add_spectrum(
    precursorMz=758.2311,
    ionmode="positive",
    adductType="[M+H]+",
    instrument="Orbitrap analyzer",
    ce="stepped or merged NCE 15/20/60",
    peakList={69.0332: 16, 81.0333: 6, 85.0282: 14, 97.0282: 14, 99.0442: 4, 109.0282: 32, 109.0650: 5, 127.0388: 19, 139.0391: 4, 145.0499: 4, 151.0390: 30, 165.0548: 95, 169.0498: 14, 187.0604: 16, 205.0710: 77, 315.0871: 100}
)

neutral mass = 757.2218
precursor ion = C36H40NO17+
fragments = 315.0871 C17H15O6+; 205.0710 C8H13O6+; 187.0604 C8H11O5+; 165.0548 C9H9O3+; 151.0390 C8H7O3+; 127.0388 C6H7O3+; 109.0282 C6H5O2+; 69.0332 C4H5O+
formula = C36H39NO17
rdbe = 18
class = Tannins / Hydrolyzable tannins
groups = carboxylic acid; ester; amide; phenol; alcohol; methoxy; glycoside
name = Amidepsine I
smiles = COc1cc(C)c(C(=O)Oc2cc(C)c(C(=O)Oc3cc(C)c(C(=O)NC(C)C(=O)O)c(O)c3)c(OC3OC(CO)C(O)C(O)C3OC(C)=O)c2)c(O)c1
